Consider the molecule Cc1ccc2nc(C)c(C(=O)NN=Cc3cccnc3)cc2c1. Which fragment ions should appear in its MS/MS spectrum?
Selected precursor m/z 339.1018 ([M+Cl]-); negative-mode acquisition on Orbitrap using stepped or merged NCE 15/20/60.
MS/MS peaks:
M/Z	I(rel)
303.124	100
41.998	15
181.076	15
118.029	7
156.080	6
